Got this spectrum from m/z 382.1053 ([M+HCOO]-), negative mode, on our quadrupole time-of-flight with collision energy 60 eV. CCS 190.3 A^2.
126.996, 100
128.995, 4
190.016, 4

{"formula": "C17H20ClNO4", "fragments": "126.996 C6H4ClO-", "rdbe": "8", "groups": "amide; alcohol; benzene ring; furan; aryl chloride", "smiles": "CCC(CNC(=O)c1oc(CO)cc1C)Oc1ccccc1Cl"}
